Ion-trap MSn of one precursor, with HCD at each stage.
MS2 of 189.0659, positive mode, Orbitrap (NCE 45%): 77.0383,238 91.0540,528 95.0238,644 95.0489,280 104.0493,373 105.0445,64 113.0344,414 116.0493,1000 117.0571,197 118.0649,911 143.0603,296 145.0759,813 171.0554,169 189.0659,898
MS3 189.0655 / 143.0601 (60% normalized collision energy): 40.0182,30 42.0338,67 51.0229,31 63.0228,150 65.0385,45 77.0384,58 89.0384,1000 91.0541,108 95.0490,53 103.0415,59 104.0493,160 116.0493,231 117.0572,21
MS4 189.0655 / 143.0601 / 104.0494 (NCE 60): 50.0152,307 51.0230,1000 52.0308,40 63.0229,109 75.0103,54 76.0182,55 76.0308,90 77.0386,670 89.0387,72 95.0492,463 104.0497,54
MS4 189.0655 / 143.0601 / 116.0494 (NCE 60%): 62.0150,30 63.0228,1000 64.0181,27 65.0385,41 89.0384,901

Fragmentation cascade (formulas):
C10H9N2O2+, minus CH2O2 gives C9H7N2+, minus C2HN gives C7H6N+
C10H9N2O2+, minus CH2O2 gives C9H7N2+, minus CHN gives C8H6N+
{"adduct": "[M+H]+", "formula": "C10H8N2O2", "smiles": "O=C(O)c1cncn1-c1ccccc1"}
